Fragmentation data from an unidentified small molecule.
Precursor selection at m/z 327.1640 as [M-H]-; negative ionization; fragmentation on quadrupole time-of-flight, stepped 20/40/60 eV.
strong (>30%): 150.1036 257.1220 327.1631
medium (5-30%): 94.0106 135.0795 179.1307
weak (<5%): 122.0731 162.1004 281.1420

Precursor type [M-H]-; M(neutral) = 327.1640 + 1.0073 = 328.1713 Da.
Entry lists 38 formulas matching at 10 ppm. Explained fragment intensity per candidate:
C15H22F2N4O2 +0.6 ppm, 98%
C11H18F2N10 +8.8 ppm, 98%
C13H24N6O2S +9.5 ppm, 100%
Both C15H22F2N4O2 and C13H24N6O2S annotate the same product ions, yet the formula is C15H22F2N4O2 (+0.6 ppm, RDBE 6).
Peak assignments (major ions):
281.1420 C13H18FN4O2-, loss of C2H3F
257.1220 C11H15F2N4O-, loss of C4H6O
179.1307 C9H15N4-, loss of C6H6F2O2
150.1036 C8H12N3-, loss of C7H9F2NO2
94.0106 C2H2F2NO-, loss of C13H19N3O
Final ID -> C1(O)(C(F)(F)C(=O)N2CCC(c3n[nH]c(CC)n3)CC2)CCC1 | C15H22F2N4O2
